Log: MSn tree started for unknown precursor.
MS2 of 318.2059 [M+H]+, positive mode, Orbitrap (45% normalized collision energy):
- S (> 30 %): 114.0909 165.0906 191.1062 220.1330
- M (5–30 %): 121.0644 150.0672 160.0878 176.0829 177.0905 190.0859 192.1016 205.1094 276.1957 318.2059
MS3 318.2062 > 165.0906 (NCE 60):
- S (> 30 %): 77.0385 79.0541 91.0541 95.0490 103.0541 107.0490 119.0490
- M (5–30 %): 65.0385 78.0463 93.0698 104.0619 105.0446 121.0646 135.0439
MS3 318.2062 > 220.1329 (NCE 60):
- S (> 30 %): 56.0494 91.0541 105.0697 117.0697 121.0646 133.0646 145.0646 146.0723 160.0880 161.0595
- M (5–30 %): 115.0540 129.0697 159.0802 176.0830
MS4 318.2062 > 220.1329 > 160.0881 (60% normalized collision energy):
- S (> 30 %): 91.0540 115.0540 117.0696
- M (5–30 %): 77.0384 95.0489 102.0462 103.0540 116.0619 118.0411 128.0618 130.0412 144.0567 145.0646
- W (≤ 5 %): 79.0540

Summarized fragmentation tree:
C19H28NO3+ -(C9H15NO)-> C10H13O2+
C19H28NO3+ -(C6H10O)-> C13H18NO2+ -(C2H6NO)-> C11H12O+
Question: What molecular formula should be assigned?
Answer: C19H27NO3
Question: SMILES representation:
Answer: C(C)CCC1CN2CCc3cc(OC)c(OC)cc3C2CC1=O
